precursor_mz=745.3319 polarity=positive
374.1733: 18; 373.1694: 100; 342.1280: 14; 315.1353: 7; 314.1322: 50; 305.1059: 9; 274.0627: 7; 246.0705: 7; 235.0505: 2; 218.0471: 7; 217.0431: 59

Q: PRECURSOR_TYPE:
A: [2M+H]+
Q: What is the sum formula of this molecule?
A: C19H24N4O2S
Q: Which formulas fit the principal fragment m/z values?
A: 373.1694 C19H25N4O2S+; 314.1322 C17H20N3OS+; 246.0705 C12H12N3OS+; 217.0431 C11H9N2OS+
Q: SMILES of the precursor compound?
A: C=C(C)CCN(CC(=O)NC)C(=O)c1cccc(-n2ccnc2SC)c1
Q: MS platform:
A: Bruker timsTOF Pro 2
Q: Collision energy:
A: 60 eV
